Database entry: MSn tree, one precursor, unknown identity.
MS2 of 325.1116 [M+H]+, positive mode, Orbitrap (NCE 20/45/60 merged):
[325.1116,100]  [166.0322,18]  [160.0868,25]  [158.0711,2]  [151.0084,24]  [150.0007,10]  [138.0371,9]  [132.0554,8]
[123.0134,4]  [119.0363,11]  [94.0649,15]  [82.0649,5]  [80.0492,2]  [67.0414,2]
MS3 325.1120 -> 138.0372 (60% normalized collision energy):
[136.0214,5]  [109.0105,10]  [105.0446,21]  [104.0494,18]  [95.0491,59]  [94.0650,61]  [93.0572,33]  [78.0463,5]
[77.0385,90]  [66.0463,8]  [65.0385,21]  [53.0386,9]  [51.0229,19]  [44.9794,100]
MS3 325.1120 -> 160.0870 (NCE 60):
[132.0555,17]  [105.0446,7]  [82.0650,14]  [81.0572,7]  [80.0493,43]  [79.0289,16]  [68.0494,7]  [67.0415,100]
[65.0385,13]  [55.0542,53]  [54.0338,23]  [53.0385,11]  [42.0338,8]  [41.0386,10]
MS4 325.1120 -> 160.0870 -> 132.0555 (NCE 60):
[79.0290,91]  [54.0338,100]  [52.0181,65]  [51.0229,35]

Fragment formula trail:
C17H17N4OS+ -(C10H9N3O)-> C7H8NS+
C17H17N4OS+ -(C8H7NOS)-> C9H10N3+ -(C2H4)-> C7H6N3+
1. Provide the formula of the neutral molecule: C17H16N4OS
2. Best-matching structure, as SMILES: CSc1ccccc1NC(=O)c1ccc2nc(C3CC3)cn2n1
